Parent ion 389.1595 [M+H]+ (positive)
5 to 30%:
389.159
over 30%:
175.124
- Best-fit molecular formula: C20H19F3N4O
- Double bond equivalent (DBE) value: 12
- In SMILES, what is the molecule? FC(F)(F)c1cccc(-c2noc(CN3CCN(c4ccccc4)CC3)n2)c1
- Instrument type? Bruker timsTOF Pro 2
- Collision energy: 20 eV
- Collision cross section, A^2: 187.4
